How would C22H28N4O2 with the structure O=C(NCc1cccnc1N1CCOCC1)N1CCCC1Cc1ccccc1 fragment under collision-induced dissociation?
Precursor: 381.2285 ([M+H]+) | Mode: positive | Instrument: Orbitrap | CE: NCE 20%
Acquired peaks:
# mass, rel_int, annotation
162.1277, 32, C11H16N+
165.1022, 38, C9H13N2O+
177.1022, 20, C10H13N2O+
188.1070, 12, C12H14NO+
220.1081, 100, C11H14N3O2+
381.2281, 15, C22H29N4O2+
